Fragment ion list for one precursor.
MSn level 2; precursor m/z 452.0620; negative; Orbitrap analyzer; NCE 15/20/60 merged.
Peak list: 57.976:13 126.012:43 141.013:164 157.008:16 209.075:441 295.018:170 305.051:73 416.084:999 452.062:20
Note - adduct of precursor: [M+Cl]-
Neutral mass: 417.0914
Precursor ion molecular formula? C20H20Cl2N3O3S-
Which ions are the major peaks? 416.084 C20H19ClN3O3S-; 209.075 C10H13N2OS-; 141.013 C5H5N2OS-; 126.012 C6H5ClN-
Which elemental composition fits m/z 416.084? C20H19ClN3O3S-
Precursor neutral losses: ClH (hydrogen chloride) to 416.084
Neutral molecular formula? C20H20ClN3O3S
Total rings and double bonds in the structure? 12
Does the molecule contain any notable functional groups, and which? imide, methoxy, benzene ring, aryl chloride
Molecule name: N-[1-(4-chlorophenyl)-2,5-dioxo-3-pyrrolidinyl]-N-(4-methoxybenzyl)-N'-methylthiourea
Deduced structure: CNC(=S)N(Cc1ccc(OC)cc1)C1CC(=O)N(c2ccc(Cl)cc2)C1=O
